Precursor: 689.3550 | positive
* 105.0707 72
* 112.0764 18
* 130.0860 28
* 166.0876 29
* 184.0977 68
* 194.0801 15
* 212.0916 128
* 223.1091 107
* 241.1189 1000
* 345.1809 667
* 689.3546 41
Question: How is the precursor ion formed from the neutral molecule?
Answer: [2M+H]+
Question: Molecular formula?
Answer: C19H24N2O4
Question: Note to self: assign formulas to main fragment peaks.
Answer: 345.1809 C19H25N2O4+; 241.1189 C11H17N2O4+; 223.1091 C11H15N2O3+; 212.0916 C10H14NO4+; 105.0707 C8H9+
Question: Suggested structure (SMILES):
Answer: O=C(C1CC(=O)N(C(C)c2ccccc2)C1)N1CCCC(C(=O)O)C1
Question: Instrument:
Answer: Bruker timsTOF Pro 2
Question: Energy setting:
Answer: 20/40/60 eV combined
Question: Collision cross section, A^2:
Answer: 245.5
